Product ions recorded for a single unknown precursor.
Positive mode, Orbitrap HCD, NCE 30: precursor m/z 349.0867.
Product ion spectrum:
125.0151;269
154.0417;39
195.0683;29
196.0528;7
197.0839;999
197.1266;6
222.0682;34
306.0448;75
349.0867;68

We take [M+H]+, so the intact neutral weighs 349.0867 - 1.0073 = 348.0794 Da.
Mass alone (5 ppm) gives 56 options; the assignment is C18H18Cl2N2O, error -0.6 ppm, RDBE 10.
Proposed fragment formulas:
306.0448 C16H14Cl2NO+, loss of C2H5N
222.0682 C12H13ClNO+, loss of C6H6ClN
197.0839 C10H14ClN2+, loss of C8H5ClO
154.0417 C8H9ClN+, loss of C10H10ClNO
125.0151 C7H6Cl+, loss of C11H13ClN2O; chlorobenzyl
Proposed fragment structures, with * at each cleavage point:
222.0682 *CCN(CC*)C(=O)Cc1ccc(Cl)cc1
197.0839 *N1CCN(c2ccc(Cl)cc2)CC1
125.0151 *Cc1ccc(Cl)cc1
Identity: 2-(4-chlorophenyl)-1-[4-(4-chlorophenyl)piperazin-1-yl]ethanone, C18H18Cl2N2O, structure O=C(Cc1ccc(Cl)cc1)N1CCN(c2ccc(Cl)cc2)CC1.
